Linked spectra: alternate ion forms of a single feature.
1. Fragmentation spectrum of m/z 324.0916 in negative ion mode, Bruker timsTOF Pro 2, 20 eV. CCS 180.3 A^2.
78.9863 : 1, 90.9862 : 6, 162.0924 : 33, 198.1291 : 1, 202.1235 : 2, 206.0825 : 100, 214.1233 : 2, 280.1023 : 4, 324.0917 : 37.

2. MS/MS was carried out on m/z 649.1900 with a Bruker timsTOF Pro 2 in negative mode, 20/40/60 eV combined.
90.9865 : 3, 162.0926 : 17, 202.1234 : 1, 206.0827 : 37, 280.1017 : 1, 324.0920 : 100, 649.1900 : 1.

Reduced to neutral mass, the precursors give 325.0989 from 324.0916 as [M-H]-; 325.0986 from 649.1900 as [2M-H]-.
Formula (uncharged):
C15H19NO5S
MS2 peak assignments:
from the [2M-H]- precursor, 324.0920 C15H18NO5S-; 206.0827 C11H12NO3-; 162.0926 C10H12NO-; 90.9865 C2H3O2S-
2D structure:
CCCN(C(=O)c1cccc(C(=O)O)c1)C1CCS(=O)(=O)C1
